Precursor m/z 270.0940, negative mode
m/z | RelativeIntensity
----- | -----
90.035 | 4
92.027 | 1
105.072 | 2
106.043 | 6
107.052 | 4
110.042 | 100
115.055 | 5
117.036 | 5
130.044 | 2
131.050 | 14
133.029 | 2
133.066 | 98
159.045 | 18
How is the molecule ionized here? [M-H]-. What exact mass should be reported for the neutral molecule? 271.1009. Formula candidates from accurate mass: C16H14FNO2 (+1.5 ppm), C10H20Cl2FN3 (-2.0 ppm), C8H18FN3O4S (+4.0 ppm), C11H17N3O3S (+8.2 ppm); 24 CHNOPSFCl formulas within 10 ppm. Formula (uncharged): C16H14FNO2. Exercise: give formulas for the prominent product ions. 159.045 C10H7O2-; 133.066 C9H9O-; 131.050 C9H7O-; 115.055 C9H7-; 110.042 C6H5FN-. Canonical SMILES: O=C(Nc1ccc(F)cc1)C1CCOc2ccccc21. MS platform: Bruker timsTOF Pro 2. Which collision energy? 40 eV. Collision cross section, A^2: 162.9.
